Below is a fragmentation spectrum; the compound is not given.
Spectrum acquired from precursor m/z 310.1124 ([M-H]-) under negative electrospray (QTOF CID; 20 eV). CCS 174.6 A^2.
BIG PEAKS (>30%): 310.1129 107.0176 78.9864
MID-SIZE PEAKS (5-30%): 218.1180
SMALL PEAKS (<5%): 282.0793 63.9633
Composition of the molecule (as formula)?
C15H21NO4S
Which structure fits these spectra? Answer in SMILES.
c1(C2OCCC2CNC(=O)CS(=O)(=O)CC)ccccc1
